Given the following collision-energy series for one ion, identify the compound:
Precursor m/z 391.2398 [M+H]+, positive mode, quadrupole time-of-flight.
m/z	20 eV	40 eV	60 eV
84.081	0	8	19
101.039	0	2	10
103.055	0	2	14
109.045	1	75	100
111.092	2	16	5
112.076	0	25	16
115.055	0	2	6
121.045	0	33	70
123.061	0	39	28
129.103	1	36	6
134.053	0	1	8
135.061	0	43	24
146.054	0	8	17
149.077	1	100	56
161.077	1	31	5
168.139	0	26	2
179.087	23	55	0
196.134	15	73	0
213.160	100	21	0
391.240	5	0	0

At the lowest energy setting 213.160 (C11H21N2O2+) is the base peak; at the highest, 109.045 (C7H6F+) is.
{"fragments": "213.160 C11H21N2O2+, 179.087 C11H12FO+, 168.139 C10H18NO+, 161.077 C11H10F+, 149.077 C10H10F+, 146.054 C10H7F+, 135.061 C9H8F+, 129.103 C6H13N2O+", "formula": "C22H31FN2O3", "smiles": "c1cc(C2(NC(=O)C3CCCN(C(=O)C(C)(C)C)C3)CCOCC2)ccc1F"}
